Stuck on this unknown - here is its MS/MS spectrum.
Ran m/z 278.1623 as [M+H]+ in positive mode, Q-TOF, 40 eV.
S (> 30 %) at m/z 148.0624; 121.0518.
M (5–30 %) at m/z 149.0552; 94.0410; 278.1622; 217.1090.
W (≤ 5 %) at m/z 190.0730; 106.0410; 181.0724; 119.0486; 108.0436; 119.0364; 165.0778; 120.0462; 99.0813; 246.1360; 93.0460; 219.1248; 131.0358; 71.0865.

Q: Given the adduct [M+H]+, what is the neutral mass? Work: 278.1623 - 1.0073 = 277.1550 Da.
10 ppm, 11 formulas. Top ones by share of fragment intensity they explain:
C10H20FN5O3 0.0 ppm, 20%
C11H24N3O3P -1.8 ppm, 83%
C12H24ClN3O2 -2.5 ppm, 80%
C13H19N5O2 +4.1 ppm, 94%
C12H23NO6 +9.0 ppm, 81%
Best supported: C13H19N5O2, mass error +4.1 ppm, RDBE 7.
Fragment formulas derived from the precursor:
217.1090 C11H13N4O+, loss of C2H7NO
190.0730 C8H8N5O+, loss of C5H12O
148.0624 C6H6N5+, loss of C7H14O2
106.0410 C5H4N3+, loss of C8H16N2O2
94.0410 C4H4N3+, loss of C9H16N2O2
Give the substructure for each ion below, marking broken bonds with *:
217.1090 *c1ncc(-c2noc(CC(C)CC)n2)c(*)n1
190.0730 *Cc1ncc(-c2noc(C*)n2)c(N)n1
106.0410 *Cc1ncc(*)c(N)n1
94.0410 *c1ncc(*)c(N)n1
Structure: c1nc(COC)nc(N)c1-c1noc(CC(C)CC)n1 (C13H19N5O2).
